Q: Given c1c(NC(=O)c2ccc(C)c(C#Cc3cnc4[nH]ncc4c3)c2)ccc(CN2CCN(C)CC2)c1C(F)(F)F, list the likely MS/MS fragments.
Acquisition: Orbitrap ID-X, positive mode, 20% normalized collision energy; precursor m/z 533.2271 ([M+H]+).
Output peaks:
High:
101.107, 260.082
Mid:
99.092, 433.128, 533.227
